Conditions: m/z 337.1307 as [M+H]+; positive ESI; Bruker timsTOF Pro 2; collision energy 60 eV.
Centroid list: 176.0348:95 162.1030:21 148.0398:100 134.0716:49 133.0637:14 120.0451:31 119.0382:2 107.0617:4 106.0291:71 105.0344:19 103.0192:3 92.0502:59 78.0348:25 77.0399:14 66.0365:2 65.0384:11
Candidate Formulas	C18H16N4O3 (+3.5 ppm), C15H22F2O4S (+8.1 ppm), C15H18ClFN6 (-9.3 ppm), C8H17ClF4N8 (+9.9 ppm); 65 CHNOPSFCl formulas within 10 ppm
Formula	C18H16N4O3
Fragments	176.0348 C9H6NO3+, 162.1030 C9H12N3+, 148.0398 C8H6NO2+, 134.0716 C7H8N3+, 120.0451 C7H6NO+, 106.0291 C6H4NO+, 92.0502 C6H6N+, 78.0348 C5H4N+
Smiles	CCn1c(NC(=O)c2ccc3c(c2)OCC(=O)N3)nc2ccccc21
